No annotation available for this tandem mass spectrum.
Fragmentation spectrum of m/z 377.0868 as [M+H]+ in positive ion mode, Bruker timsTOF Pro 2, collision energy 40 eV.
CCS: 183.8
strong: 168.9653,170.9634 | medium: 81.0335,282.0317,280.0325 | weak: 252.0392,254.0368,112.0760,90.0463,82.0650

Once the [M+H]+ adduct is accounted for, M = 377.0868 - 1.0073 = 376.0795 Da.
The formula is C18H21BrN2O2 (+2.3 ppm, RDBE 9).
My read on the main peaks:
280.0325 C13H15BrNO+, loss of C5H7NO
252.0392 C12H15BrN+, loss of C6H7NO2
168.9653 C7H6Br+, loss of C11H16N2O2
81.0335 C5H5O+, loss of C13H17BrN2O
Substructures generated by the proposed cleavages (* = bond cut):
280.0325 *C(=O)C1CCN(Cc2ccc(Br)cc2)CC1
252.0392 *C1CCN(Cc2ccc(Br)cc2)CC1
168.9653 *Cc1ccc(Br)cc1
81.0335 *Cc1ccco1
Identity: 1-[(4-bromophenyl)methyl]-N-[(furan-2-yl)methyl]piperidine-4-carboxamide, C18H21BrN2O2, structure O=C(NCc1ccco1)C1CCN(Cc2ccc(Br)cc2)CC1.
